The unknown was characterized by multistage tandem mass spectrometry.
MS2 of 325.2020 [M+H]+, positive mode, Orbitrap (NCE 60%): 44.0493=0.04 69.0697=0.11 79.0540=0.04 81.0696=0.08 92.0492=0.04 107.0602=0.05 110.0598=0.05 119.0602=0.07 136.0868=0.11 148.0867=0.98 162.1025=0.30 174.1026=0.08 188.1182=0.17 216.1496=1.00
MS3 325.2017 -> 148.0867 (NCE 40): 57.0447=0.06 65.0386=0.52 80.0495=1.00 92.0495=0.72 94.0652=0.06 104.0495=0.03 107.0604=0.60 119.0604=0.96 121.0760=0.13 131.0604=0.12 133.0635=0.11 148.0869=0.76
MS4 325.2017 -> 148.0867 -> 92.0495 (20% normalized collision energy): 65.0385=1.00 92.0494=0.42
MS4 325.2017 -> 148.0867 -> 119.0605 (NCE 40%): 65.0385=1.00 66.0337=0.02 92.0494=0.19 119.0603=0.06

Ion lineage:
C19H25N4O+ -(C11H15NO)-> C8H10N3+ -(C2H4N2)-> C6H6N+
C19H25N4O+ -(C11H15NO)-> C8H10N3+ -(CH3N)-> C7H7N2+
Candidate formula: C19H24N4O. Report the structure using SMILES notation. Cc1cccnc1OCC1CCN(c2ncnc3c2CCC3)CC1. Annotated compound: 2-[(1-{5H,6H,7H-cyclopenta[d]pyrimidin-4-yl}piperidin-4-yl)methoxy]-3-methylpyridine.
